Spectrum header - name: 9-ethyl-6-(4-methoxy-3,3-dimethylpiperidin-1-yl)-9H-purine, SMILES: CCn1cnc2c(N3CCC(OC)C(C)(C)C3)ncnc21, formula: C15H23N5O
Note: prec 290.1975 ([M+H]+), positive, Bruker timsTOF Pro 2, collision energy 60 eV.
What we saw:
148.063 100 C6H6N5+
119.036 67 C5H3N4+
121.051 28 C5H5N4+
176.093 26 C8H10N5+
147.067 19 C7H7N4+
94.040 15
188.093 14
136.063 14 C5H6N5+
CCS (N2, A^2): 168.7
